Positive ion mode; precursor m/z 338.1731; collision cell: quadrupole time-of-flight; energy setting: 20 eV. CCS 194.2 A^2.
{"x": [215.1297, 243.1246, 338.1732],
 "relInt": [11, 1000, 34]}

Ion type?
[M+H]+
What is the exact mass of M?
337.1651
Formula:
C17H19N7O
Precursor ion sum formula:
C17H20N7O+
Assigned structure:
Cc1cc(C)nc(-n2cc(C(=O)Nc3ccnnc3)c(C(C)C)n2)n1
